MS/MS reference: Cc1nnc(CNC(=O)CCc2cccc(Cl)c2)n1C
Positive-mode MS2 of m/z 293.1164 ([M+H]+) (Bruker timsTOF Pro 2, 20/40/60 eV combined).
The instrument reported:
127.0981 : 999 (C5H11N4+), 98.0715 : 786 (C4H8N3+), 293.1168 : 767 (C14H18ClN4O+), 110.0716 : 598 (C5H8N3+), 103.0544 : 143 (C8H7+), 139.0312 : 98 (C8H8Cl+), 125.0154 : 76 (C7H6Cl+), 77.0387 : 51 (C6H5+), 125.0823 : 46 (C5H9N4+)
Ion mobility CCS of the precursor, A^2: 159.6
